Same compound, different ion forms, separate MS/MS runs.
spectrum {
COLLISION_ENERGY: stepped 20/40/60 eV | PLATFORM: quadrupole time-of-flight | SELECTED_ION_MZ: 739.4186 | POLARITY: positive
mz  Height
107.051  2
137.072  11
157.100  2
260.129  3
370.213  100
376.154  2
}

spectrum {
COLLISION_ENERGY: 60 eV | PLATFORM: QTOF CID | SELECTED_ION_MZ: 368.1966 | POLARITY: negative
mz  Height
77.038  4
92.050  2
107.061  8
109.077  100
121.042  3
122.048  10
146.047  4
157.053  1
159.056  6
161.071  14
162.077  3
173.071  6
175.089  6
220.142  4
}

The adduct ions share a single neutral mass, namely 369.2057 from 739.4186 as [2M+H]+; 369.2039 from 368.1966 as [M-H]-.
1. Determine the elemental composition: C21H27N3O3
2. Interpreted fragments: from the [2M+H]+ precursor, 370.213 C21H28N3O3+; 137.072 C7H9N2O+
3. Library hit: 3-phenyl-3-[1-(1,3,5-trimethyl-1H-pyrazole-4-carbonyl)piperidin-4-yl]propanoic acid
4. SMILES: Cc1nn(C)c(C)c1C(=O)N1CCC(C(CC(=O)O)c2ccccc2)CC1
